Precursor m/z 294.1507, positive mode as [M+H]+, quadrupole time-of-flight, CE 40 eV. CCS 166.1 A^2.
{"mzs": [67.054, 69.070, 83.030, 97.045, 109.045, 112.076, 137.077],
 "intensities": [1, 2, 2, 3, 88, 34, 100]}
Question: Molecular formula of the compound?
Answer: C16H20FNO3
Question: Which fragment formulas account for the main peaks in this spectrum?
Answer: 137.077 C9H10F+; 112.076 C6H10NO+; 109.045 C7H6F+; 97.045 C6H6F+
Question: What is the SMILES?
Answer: CC(C)(C(=O)NC1CCC(C(=O)O)C1)c1cccc(F)c1
